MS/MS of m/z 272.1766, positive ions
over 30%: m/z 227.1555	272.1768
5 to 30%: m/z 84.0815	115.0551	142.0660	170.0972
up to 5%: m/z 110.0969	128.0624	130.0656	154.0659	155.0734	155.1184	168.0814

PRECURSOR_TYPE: [M+H]+. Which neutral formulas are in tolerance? C16H21N3O (+3.2 ppm), C15H26ClNO (-3.6 ppm), C11H21F4N3 (+8.0 ppm), C13H25N3OS (-9.3 ppm); 9 CHNOPSFCl formulas within 10 ppm. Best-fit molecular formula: C16H21N3O. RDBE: 8. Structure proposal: CC(C(N)=O)N1CCC(c2c[nH]c3ccccc23)CC1. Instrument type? Bruker timsTOF Pro 2. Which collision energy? stepped 20/40/60 eV. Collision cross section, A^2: 168.4.
